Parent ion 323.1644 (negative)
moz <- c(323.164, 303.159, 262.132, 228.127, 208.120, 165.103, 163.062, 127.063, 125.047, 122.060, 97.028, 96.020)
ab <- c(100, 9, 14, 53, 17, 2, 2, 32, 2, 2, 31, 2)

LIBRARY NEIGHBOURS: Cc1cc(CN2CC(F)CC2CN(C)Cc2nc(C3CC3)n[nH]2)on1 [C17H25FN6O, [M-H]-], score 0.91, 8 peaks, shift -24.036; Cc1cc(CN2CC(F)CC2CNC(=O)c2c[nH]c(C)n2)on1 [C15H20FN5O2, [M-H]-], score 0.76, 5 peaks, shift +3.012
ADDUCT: [M-H]-
FORMULA: C14H21FN6O2
PRECURSOR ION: C14H20FN6O2-
FRAGMENTS: 303.159 C14H19N6O2-; 262.132 C12H16N5O2-; 228.127 C9H15FN5O-; 208.120 C9H14N5O-; 127.063 C4H7N4O-
RDBE: 7
SMILES: Cc1cc(CN2CC(F)CC2CN(C)Cc2nc(=O)[nH][nH]2)on1
INSTRUMENT: Bruker timsTOF Pro 2
COLLISION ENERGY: stepped 20/40/60 eV
CCS: 172.4
